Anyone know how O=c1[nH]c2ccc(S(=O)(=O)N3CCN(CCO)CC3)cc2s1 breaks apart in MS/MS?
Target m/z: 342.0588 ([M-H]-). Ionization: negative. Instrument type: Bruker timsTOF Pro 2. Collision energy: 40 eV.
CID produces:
mz = 148.994, 164.989, 212.956, 342.059
I(rel) = 100, 11, 8, 13
assignment = C7H3NOS-, -, C7H3NO3S2-, C13H16N3O4S2-
